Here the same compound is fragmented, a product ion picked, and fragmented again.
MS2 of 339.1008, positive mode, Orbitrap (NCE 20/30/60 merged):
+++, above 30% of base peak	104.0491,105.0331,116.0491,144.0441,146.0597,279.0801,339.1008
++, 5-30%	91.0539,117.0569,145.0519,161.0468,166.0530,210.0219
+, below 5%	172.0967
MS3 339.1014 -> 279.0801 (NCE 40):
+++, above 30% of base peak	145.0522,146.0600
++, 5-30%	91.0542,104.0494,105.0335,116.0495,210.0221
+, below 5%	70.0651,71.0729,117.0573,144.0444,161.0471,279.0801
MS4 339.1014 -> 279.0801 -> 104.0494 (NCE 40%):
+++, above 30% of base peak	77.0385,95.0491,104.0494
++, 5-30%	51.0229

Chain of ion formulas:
C15H19N2O5S+ -(C2H4O2)-> C13H15N2O3S+
1. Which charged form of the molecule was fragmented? [M+H]+
2. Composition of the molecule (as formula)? C15H18N2O5S
3. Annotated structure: COC(=O)C(NS(=O)(=O)c1cnc(-c2ccccc2)o1)C(C)C
